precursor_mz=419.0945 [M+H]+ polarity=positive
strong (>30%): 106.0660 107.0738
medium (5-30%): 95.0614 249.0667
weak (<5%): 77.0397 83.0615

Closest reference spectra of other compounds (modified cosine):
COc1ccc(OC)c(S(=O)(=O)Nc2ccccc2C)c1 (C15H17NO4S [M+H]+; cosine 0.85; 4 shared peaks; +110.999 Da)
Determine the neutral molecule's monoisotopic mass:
418.0866
Top-ranked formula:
C19H19ClN4O3S
What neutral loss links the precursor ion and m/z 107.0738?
C12H11ClN3O3S
Enter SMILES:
Cc1n[nH]cc1CNC(=O)c1cc(S(=O)(=O)N(C)c2ccccc2)ccc1Cl
Instrument:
Bruker timsTOF Pro 2
Which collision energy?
40 eV
CCS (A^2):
187.1
